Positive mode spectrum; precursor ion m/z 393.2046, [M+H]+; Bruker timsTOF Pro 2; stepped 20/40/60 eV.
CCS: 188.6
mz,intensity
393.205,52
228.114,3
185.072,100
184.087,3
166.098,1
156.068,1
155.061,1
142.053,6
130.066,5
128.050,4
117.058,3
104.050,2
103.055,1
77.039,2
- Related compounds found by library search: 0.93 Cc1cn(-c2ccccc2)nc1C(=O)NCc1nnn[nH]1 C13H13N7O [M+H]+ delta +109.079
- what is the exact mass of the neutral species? 392.1961
- Candidate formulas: C18H33O7P (+2.4 ppm), C21H24N6O2 (+3.2 ppm), C15H29FN6O3S (-8.3 ppm), C15H26F6N4O (-9.6 ppm); 87 CHNOPSFCl formulas within 10 ppm
- Give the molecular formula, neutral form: C21H24N6O2
- Ion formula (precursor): C21H25N6O2+
- Write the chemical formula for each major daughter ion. 185.072 C11H9N2O+; 142.053 C9H6N2+; 128.050 C9H6N+
- Propose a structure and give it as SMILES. COc1cc(C)nc(N2CCN(C(=O)c3nn(-c4ccccc4)cc3C)CC2)n1
